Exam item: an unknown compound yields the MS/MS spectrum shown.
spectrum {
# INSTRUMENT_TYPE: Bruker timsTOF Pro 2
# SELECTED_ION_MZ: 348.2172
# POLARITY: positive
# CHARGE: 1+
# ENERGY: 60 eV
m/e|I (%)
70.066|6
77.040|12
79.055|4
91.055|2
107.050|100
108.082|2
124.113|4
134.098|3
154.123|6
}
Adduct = [M+H]+
Diagnostic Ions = 107.050 = hydroxybenzyl, 91.055 = benzyl/tropylium, 77.040 = phenyl, 70.066 = pyrrolinium (proline/pyrrolidine immonium)
Formula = C20H29NO4
Smiles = C1COCC(C2CCCN2C(=O)Cc2ccc(OC(C)C)cc2)C1O
Name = 1-[2-(4-hydroxyoxan-3-yl)pyrrolidin-1-yl]-2-[4-(propan-2-yloxy)phenyl]ethan-1-one
